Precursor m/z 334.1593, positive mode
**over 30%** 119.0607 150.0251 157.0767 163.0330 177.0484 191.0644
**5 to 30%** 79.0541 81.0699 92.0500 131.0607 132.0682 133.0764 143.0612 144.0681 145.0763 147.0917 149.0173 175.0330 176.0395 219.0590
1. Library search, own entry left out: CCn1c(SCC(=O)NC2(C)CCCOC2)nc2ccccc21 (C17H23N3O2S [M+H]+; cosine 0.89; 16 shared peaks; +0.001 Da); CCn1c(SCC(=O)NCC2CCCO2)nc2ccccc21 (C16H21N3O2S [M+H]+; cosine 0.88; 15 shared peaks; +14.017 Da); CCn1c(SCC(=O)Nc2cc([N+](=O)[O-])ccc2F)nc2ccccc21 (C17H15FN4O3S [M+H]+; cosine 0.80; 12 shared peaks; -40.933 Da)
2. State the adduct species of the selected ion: [M+H]+
3. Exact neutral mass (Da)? 333.1511
4. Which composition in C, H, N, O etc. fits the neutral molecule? C17H23N3O2S
5. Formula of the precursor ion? C17H24N3O2S+
6. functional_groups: amide; alcohol; thioether; benzene ring; imidazole
7. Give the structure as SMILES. CCn1c(SCC(=O)NC2CCC(O)CC2)nc2ccccc21
8. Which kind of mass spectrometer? Bruker timsTOF Pro 2
9. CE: 60 eV
10. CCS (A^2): 186.7
